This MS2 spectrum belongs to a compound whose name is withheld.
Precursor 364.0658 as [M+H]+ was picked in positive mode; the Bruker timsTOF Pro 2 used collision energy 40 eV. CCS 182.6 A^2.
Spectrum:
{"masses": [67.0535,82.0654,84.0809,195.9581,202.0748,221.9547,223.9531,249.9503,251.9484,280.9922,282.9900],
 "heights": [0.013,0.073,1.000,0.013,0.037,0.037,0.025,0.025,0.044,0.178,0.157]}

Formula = C16H18BrN3O2
Groups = amide, secondary amine, benzene ring, pyridine, piperidine, aryl bromide
Smiles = CN(C(=O)c1cc(=O)[nH]c2c(Br)cccc12)C1CCNCC1
